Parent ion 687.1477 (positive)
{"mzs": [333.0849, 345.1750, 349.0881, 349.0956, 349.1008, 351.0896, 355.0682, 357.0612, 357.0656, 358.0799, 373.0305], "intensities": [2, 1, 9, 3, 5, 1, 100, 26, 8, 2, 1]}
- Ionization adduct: [2M+Na]+
- Identify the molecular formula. C14H13ClN6O2
- Which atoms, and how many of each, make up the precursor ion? C28H26Cl2N12NaO4+
- Annotate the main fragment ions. 355.0682 C14H13ClN6NaO2+
- MS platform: Bruker timsTOF Pro 2
- CE: 20 eV
- CCS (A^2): 245.2
